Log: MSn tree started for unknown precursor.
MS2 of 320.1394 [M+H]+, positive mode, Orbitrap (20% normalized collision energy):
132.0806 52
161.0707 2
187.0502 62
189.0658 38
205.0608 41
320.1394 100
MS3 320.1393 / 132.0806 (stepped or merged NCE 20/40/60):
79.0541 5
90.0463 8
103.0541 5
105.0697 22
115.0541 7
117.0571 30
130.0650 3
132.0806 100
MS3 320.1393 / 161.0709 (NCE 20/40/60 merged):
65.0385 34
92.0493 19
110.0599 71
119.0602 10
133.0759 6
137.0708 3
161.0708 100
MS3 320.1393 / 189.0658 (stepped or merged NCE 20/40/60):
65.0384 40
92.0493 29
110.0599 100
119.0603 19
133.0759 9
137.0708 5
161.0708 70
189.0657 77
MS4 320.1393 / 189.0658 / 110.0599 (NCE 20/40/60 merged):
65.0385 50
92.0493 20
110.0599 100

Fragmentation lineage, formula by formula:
C19H18N3O2+, minus C10H8N2O2 gives C9H10N+
C19H18N3O2+, minus C10H9NO gives C9H9N2O+
C19H18N3O2+, minus C9H9N gives C10H9N2O2+
1. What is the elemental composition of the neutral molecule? C19H17N3O2
2. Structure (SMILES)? Cc1ccc2ncc(C(=O)N3CCc4ccccc4C3)c(=O)n2c1
